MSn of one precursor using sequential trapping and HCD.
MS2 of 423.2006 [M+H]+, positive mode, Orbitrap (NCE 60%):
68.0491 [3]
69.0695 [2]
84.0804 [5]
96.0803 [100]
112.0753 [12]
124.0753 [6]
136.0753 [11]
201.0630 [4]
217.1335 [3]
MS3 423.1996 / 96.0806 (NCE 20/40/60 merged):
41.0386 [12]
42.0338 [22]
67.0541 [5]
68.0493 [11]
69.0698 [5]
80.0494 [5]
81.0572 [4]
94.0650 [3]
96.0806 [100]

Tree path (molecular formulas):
C21H26F3N4O2+, minus C15H16F3N3O2 gives C6H10N+
Q: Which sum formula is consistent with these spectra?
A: C21H25F3N4O2
Q: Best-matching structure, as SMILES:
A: COc1ccccc1NC(=O)CN1CCCC(N(C)c2ncccc2C(F)(F)F)C1
